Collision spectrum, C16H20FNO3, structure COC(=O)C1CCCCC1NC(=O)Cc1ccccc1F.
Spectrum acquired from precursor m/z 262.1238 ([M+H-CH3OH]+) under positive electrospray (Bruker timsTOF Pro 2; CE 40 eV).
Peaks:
[77.0388]=0.05 "C6H5+", [79.0546]=0.39 "C6H7+", [81.0702]=1.00 "C6H9+"
[98.0965]=0.02 "C6H12N+", [109.0452]=0.13 "C7H6F+", [109.0651]=0.43 "C7H9O+"
[126.0913]=0.06 "C7H12NO+", [154.0664]=0.04 "C8H9FNO+"
Collision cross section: 155.6
